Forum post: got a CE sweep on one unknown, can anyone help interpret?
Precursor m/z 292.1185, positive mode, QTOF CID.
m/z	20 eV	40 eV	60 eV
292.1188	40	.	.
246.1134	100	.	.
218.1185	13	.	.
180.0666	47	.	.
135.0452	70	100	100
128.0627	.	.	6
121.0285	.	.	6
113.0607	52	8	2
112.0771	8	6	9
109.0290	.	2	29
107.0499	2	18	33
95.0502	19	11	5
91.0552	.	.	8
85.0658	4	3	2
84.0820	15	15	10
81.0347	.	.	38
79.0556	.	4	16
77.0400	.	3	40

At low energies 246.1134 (C14H16NO3+) dominates the spectrum; 135.0452 (C8H7O2+) does so at high energies.
What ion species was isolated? [M+H]+
Annotate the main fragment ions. 246.1134 C14H16NO3+, 218.1185 C13H16NO2+, 180.0666 C9H10NO3+, 135.0452 C8H7O2+, 113.0607 C6H9O2+, 109.0290 C6H5O2+, 107.0499 C7H7O+, 95.0502 C6H7O+
Formula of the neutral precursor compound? C15H17NO5
Assigned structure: O=C(NC(C)(C(=O)O)C1CC1)C1COc2ccccc2O1
